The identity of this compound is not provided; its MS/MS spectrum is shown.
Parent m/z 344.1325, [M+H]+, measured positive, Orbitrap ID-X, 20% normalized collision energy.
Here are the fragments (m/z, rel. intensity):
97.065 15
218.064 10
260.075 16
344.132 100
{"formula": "C14H16F3N5O2", "smiles": "FC(F)(F)c1nc(N2CCOC3(CCCOC3)C2)c2[nH]cnc2n1"}
